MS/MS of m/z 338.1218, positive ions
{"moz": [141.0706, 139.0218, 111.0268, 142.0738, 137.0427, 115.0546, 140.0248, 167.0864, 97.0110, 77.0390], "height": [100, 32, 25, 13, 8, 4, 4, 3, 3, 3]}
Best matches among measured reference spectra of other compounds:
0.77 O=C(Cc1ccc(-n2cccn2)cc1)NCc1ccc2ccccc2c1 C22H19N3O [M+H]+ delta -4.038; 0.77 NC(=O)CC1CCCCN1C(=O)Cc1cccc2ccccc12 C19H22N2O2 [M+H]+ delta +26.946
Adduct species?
[M+H]+
Suggest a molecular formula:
C20H19NO2S
Give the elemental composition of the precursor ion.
C20H20NO2S+
Assigned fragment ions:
141.0706 C11H9+, 139.0218 C7H7OS+, 137.0427 C8H9S+, 111.0268 C6H7S+, 97.0110 C5H5S+, 77.0390 C6H5+
Notes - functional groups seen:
amide, benzene ring, thiophene
Compound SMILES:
O=C(CC1OCCc2ccsc21)NCc1ccc2ccccc2c1
Instrument:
Bruker timsTOF Pro 2
CE:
40 eV
Collision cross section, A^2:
177.8
